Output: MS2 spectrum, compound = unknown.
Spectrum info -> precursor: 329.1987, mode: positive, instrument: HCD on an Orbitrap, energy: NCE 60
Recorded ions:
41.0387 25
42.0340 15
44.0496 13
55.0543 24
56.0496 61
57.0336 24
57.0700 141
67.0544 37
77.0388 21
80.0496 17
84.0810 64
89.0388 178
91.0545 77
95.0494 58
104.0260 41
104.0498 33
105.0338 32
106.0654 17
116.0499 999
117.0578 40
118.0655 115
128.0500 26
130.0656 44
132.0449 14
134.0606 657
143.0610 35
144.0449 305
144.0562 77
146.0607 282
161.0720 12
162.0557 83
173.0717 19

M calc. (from [M+H]+): 329.1987 - 1.0073 = 328.1914 Da
There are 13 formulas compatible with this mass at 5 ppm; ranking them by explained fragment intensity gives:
C18H24N4O2 +4.6 ppm, 100%
C11H24N10S +2.5 ppm, 54%
C16H29N2O3P -0.5 ppm, 47%
The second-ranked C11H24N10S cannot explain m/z 134.0606, whereas C18H24N4O2 assigns it as C8H8NO+.
C18H24N4O2 is favoured by the fragmentation data (+4.6 ppm; RDBE 9).
Peak-by-peak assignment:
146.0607 C9H8NO+, loss of C9H17N3O
144.0562 C8H6N3+, loss of C10H19NO2
144.0449 C9H6NO+, loss of C9H19N3O
134.0606 C8H8NO+, loss of C10H17N3O
118.0655 C8H8N+, loss of C10H17N3O2
116.0499 C8H6N+, loss of C10H19N3O2
89.0388 C7H5+, loss of C11H20N4O2
84.0810 C5H10N+, loss of C13H15N3O2; tetrahydropyridinium (piperidine type)
57.0700 C4H9+, loss of C14H16N4O2; butyl cation
Candidate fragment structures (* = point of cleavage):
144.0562 *c1ccccc1-n1ccnn1
84.0810 *C1CCN(*)CC1
57.0700 *CC(C)C
Pretty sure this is CC(C)COC1CCN(C(=O)c2ccccc2-n2ccnn2)CC1 - formula checks out as C18H24N4O2.
